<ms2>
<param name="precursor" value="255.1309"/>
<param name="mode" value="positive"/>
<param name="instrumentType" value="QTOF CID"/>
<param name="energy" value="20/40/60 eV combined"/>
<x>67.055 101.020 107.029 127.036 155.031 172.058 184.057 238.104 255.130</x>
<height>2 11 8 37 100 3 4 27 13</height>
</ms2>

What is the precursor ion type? [M+H]+
So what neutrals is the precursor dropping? H3N (ammonia) to 238.104
Identify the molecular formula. C13H16F2N2O
Ring/double-bond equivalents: 6
Write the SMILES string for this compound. Cc1cc(F)c(C(=O)NCC2CC(N)C2)cc1F
